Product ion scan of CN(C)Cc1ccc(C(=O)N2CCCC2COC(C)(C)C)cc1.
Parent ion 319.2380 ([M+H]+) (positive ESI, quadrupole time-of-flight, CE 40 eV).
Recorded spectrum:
strong (>30%): 91.055
medium (5-30%): 82.066 90.047 100.077 118.042 119.050 126.056 172.113 190.123 218.118
weak (<5%): 80.051 159.105 174.128
